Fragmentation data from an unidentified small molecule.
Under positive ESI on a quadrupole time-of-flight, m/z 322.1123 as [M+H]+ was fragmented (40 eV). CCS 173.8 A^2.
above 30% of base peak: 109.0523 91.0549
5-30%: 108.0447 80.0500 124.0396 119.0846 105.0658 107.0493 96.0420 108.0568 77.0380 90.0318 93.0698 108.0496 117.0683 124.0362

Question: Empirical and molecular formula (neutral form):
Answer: C16H19NO4S
Question: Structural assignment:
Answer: COc1ccc(C(C)C)cc1S(=O)(=O)Nc1cccc(O)c1
